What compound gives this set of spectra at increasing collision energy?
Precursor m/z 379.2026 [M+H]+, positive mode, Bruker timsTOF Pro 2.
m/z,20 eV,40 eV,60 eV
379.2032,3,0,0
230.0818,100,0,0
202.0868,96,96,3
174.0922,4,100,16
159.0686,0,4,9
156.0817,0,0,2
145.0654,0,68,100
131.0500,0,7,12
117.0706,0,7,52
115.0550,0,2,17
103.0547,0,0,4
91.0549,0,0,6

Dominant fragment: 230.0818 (C13H12NO3+) at low energy, 145.0654 (C10H9O+) at high energy.
Assign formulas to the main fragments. 230.0818 C13H12NO3+; 202.0868 C12H12NO2+; 174.0922 C11H12NO+; 145.0654 C10H9O+; 131.0500 C9H7O+; 117.0706 C9H9+; 115.0550 C9H7+. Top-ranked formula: C23H26N2O3. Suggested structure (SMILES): CCc1cccc(CC)c1NC(=O)CN1C(=O)c2ccccc2C(C)(C)C1=O.
